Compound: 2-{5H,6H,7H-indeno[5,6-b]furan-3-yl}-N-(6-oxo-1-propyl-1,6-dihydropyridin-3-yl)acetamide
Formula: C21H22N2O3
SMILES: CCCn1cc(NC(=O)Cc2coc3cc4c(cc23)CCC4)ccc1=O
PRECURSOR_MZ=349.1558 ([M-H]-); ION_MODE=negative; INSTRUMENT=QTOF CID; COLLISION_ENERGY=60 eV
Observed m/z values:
strong (>30%): 108.0329 135.0202 141.0709 169.0651
medium (5-30%): 107.0241 132.0332 197.0614
weak (<5%): 157.0662
